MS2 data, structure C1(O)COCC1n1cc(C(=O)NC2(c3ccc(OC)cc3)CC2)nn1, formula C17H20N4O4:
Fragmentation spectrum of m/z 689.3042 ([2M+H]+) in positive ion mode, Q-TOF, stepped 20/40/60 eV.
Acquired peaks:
345.155	999	C17H21N4O4+
147.081	474	C10H11O+
204.101	105
112.077	59
174.091	47	C11H12NO+
290.139	34
91.055	26	C7H7+
176.109	26
202.083	21
186.093	20
